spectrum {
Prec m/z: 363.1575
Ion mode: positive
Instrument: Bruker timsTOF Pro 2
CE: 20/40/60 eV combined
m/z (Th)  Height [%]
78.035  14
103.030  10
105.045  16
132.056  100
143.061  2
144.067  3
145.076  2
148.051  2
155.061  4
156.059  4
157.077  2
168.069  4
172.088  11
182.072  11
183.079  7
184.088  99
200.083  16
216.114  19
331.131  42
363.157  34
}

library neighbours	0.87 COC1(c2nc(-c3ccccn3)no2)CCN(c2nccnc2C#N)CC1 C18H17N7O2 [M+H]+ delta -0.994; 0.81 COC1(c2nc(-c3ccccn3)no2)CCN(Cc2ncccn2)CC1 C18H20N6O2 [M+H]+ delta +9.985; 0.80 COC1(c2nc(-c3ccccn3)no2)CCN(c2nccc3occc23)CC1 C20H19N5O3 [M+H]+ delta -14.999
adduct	[M+H]+
formula	C19H18N6O2
fragments	331.131 C18H15N6O+, 216.114 C12H14N3O+, 200.083 C11H10N3O+, 184.088 C11H10N3+, 172.088 C10H10N3+, 132.056 C7H6N3+, 105.045 C6H5N2+, 78.035 C5H4N+
neutral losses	CH4O (methanol) to 331.131
smiles	COC1(c2nc(-c3ccccn3)no2)CCN(c2ncccc2C#N)CC1
